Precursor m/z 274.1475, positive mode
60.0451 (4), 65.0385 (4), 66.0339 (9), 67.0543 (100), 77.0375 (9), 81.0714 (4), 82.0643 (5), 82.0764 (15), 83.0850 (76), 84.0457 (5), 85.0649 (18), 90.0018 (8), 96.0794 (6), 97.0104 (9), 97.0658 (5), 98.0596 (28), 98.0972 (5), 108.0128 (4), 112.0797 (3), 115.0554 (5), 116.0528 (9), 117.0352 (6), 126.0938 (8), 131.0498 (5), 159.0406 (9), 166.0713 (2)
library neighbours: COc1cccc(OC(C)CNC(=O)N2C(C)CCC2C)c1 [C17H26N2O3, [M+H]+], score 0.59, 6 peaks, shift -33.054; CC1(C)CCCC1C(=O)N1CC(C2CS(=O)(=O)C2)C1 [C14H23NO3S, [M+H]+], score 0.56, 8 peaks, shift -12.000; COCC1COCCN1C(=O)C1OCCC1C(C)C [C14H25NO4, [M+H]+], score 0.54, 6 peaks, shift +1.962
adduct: [M+H]+
neutral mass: 273.1399
candidate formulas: C11H17F2N5O (+0.4 ppm), C13H23NO3S (+1.3 ppm), C14H16FN5 (+4.6 ppm), C9H22F2N3O2P (-5.7 ppm); 10 CHNOPSFCl formulas within 10 ppm
formula: C13H23NO3S
smiles: CC1OCCC1S(=O)CC(=O)NC1CCCCC1
instrument: Bruker timsTOF Pro 2
collision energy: 60 eV
ccs: 163.7
